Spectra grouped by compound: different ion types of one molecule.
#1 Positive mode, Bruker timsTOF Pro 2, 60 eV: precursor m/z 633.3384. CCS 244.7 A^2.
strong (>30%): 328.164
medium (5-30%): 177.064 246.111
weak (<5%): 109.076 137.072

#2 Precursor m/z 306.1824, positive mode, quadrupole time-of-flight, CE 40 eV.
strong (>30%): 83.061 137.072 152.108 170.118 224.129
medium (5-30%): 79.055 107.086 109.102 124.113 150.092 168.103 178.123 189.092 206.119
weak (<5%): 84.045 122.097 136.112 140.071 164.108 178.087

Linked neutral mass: 305.1746 from 633.3384 as [2M+Na]+, 305.1751 from 306.1824 as [M+H]+
1. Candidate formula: C16H23N3O3
2. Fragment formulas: from the [M+H]+ precursor, 224.129 C12H18NO3+; 170.118 C9H16NO2+; 152.108 C9H14NO+; 137.072 C7H9N2O+; 83.061 C4H7N2+
3. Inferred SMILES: Cc1cnn(CCC(=O)N2CCC(C(=O)O)C3CCCC32)c1
